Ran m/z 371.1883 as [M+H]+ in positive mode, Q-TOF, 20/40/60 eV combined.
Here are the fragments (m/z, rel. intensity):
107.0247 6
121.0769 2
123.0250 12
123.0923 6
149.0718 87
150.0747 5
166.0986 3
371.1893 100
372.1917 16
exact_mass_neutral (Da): 370.1805
Which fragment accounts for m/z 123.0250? C7H4FO+
Which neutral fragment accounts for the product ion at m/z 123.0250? C13H20N4O
State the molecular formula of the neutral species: C20H23FN4O2
RDBE: 11
Which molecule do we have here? N-[1-(2-fluorobenzoyl)piperidin-4-yl]-5H,6H,7H,8H-imidazo[1,2-a]pyridine-3-carboxamide
Structure, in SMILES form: O=C(NC1CCN(C(=O)c2ccccc2F)CC1)c1cnc2n1CCCC2
